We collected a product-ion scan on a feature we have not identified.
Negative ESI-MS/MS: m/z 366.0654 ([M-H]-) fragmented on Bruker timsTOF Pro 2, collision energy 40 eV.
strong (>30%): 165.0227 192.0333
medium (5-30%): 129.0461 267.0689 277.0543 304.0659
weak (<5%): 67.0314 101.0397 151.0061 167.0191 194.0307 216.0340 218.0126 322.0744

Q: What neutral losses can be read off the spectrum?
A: CO2 (carbon dioxide) to 322.0744
Q: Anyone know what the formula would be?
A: C19H14ClN3O3
Q: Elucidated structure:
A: O=C1OC(C(=O)Nc2cc(Cl)ccc2-n2cccn2)Cc2ccccc21
Q: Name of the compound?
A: N-[5-chloro-2-(1H-pyrazol-1-yl)phenyl]-1-oxo-3,4-dihydro-1H-2-benzopyran-3-carboxamide
